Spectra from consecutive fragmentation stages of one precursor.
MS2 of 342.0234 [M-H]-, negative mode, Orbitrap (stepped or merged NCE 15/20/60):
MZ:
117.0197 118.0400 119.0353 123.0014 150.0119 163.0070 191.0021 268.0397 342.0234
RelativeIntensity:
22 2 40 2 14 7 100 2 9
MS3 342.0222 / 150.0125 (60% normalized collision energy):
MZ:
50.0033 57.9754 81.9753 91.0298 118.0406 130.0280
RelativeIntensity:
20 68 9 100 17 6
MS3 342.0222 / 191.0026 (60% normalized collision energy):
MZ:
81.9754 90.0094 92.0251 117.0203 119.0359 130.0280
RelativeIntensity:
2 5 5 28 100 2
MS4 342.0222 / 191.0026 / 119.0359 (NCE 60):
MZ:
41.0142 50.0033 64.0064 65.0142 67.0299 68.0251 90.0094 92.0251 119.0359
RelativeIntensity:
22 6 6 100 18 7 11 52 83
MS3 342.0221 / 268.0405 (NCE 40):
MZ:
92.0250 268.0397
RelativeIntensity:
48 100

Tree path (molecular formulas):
C13H8N7OS2-, minus C7H4N4OS gives C6H4N3S-
C13H8N7OS2-, minus C6H5N3S gives C7H3N4OS-, minus C2OS gives C5H3N4-
{"formula": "C13H9N7OS2", "smiles": "O=C(CSc1ncnc2nc[nH]c12)Nc1cccc2nsnc12"}
